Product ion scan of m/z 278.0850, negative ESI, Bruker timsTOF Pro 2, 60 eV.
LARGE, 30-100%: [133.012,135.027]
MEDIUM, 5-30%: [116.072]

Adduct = [M-H]-
Candidate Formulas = C14H17NO3S (-2.3 ppm), C10H13N7OS (+7.3 ppm), C11H16ClF2N3O (-9.7 ppm); 25 CHNOPSFCl formulas within 10 ppm
Formula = C14H17NO3S
Rdbe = 7
Smiles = CCN(CCC(=O)O)C(=O)C1CSc2ccccc21
Name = 3-[1-(2,3-dihydro-1-benzothiophen-3-yl)-N-ethylformamido]propanoic acid
